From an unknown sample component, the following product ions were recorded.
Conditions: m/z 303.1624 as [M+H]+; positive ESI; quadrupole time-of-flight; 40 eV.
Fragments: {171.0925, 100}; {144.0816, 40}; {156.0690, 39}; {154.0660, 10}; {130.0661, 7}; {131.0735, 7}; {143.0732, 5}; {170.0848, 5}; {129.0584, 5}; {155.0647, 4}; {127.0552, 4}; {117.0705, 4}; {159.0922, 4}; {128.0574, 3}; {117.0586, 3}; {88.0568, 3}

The [M+H]+ assignment implies a neutral mass of 303.1624 - 1.0073 = 302.1551 Da.
Considering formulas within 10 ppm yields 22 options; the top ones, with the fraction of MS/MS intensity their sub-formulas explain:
C16H19FN4O +2.8 ppm, 97%
C16H22N4S -4.6 ppm, 98%
C9H16F2N10 +7.9 ppm, 99%
Peak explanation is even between C16H19FN4O and C9H16F2N10. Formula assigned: C16H19FN4O (+2.8 ppm, RDBE 9).
Which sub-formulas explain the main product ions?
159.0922 C10H11N2+, loss of C6H9FN2O
130.0661 C6H9FNO+, loss of C10H11N3
Substructure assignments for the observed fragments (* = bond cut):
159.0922 *c1ccnn1-c1ccccc1C
130.0661 *CN1CC(F)CC1C(*)=O
Hit: (2S,4R)-4-fluoro-1-{[1-(2-methylphenyl)-1H-pyrazol-5-yl]methyl}pyrrolidine-2-carboxamide, C16H19FN4O, Cc1ccccc1-n1nccc1CN1CC(F)CC1C(N)=O
